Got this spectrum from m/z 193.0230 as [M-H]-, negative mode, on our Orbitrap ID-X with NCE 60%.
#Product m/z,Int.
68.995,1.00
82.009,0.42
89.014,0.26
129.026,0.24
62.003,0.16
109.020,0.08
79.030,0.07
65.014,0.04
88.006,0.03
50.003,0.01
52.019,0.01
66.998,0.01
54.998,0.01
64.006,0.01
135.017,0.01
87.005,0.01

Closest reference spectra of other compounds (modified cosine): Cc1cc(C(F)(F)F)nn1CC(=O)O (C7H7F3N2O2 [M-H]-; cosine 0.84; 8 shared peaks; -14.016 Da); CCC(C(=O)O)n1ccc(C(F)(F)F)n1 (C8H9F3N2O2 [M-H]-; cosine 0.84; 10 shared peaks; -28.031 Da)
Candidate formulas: C6H5F3N2O2 (-0.2 ppm), C11H8ClF (+2.2 ppm), C7H9F2O2P (-2.8 ppm), C8H9ClF2O (-3.7 ppm)
Proposed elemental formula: C6H5F3N2O2
Going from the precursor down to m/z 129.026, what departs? CHFO2
Which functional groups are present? carboxylic acid; pyrazole; trifluoromethyl
Structure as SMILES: O=C(O)Cn1ccc(C(F)(F)F)n1
